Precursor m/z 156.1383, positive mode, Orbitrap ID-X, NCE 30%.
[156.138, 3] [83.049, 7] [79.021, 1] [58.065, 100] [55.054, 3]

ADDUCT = [M+H]+
NEUTRAL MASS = 155.1310
CANDIDATE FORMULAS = C9H17NO (+0.1 ppm)
FORMULA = C9H17NO
FRAGMENTS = 83.049 C5H7O+; 58.065 C3H8N+
NP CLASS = Alkaloids > Lysine alkaloids
NAME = Triacetonamine
SMILES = CC1(C)CC(=O)CC(C)(C)N1
REPORTED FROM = Caroxylon tetrandrum, Agelas oroides
